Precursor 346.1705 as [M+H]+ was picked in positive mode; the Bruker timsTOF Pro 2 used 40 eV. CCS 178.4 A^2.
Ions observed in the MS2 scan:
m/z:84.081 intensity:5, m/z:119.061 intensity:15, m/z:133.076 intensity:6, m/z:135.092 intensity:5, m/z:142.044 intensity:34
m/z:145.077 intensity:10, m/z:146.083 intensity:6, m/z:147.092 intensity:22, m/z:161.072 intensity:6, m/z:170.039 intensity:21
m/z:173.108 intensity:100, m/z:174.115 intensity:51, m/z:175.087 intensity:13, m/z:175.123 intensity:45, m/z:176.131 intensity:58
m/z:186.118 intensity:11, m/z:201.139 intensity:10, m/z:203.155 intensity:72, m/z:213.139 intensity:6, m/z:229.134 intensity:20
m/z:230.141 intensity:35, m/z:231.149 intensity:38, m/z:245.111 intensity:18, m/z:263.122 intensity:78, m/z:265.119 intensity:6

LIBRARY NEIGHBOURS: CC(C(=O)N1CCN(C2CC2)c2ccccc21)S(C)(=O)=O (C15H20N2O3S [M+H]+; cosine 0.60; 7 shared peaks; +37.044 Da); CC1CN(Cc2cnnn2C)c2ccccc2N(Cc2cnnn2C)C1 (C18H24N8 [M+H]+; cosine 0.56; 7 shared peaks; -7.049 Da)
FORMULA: C17H23N5OS
GROUPS: amide; aniline nitrogen; thioether; benzene ring; piperidine
SMILES: CC(Sc1nncn1C)C(=O)Nc1ccccc1N1CCCCC1
